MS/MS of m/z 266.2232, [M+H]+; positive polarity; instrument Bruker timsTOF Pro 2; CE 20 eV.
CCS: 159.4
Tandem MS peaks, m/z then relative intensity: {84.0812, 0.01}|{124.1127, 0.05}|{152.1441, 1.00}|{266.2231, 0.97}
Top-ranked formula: C15H27N3O. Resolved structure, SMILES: NC(=O)C1CCCN1C1CCN(CC2CCC2)CC1.
